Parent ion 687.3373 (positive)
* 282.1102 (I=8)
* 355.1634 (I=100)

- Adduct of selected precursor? [2M+Na]+
- Formula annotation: C18H24N2O4
- Structure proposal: c1cccc(OC2CC2)c1C(=O)N1CCCC(O)(CC(=O)NC)C1
- Which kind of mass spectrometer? Bruker timsTOF Pro 2
- CE: 20/40/60 eV combined
- CCS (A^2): 249.1
